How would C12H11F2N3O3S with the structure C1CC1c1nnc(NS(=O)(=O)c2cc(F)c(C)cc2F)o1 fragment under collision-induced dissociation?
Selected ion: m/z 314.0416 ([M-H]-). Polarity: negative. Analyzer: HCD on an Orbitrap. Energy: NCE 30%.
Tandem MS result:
strong (>30%): 231.004 190.998 127.036
medium (5-30%): 246.068 228.000 164.039 163.031
weak (<5%): 314.041 294.035 229.008 171.026
